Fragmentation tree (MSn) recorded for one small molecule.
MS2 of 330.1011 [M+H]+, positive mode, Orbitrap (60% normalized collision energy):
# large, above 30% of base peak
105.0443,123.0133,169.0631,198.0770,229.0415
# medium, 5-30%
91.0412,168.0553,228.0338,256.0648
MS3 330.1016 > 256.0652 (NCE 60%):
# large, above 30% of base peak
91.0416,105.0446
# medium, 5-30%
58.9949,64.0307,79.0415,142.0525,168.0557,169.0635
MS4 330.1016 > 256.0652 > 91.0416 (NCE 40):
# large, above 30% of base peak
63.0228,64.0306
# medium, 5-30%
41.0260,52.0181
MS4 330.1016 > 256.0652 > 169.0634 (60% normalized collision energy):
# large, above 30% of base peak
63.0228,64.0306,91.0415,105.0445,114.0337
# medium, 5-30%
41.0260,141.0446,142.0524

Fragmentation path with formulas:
C15H16N5O2S+ -(C3H6O2)-> C12H10N5S+
Which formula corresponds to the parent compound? C15H15N5O2S. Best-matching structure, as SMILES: CCOC(=O)C(C)Sc1ccc2nnc(-c3cccnc3)n2n1.
